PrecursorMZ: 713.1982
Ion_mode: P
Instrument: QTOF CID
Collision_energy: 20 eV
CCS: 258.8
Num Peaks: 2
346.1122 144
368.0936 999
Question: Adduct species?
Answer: [2M+Na]+
Question: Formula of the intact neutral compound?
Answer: C18H19NO4S
